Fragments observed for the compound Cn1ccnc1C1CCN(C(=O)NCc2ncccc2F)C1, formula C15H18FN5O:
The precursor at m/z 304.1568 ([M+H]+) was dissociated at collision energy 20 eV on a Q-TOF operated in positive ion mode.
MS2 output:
abundant, over 30%: [152.119]
less abundant, 5 to 30%: [153.046 [C7H6FN2O+] / 178.098 [C9H12N3O+] / 304.157 [C15H19FN5O+]]
Collision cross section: 168.6
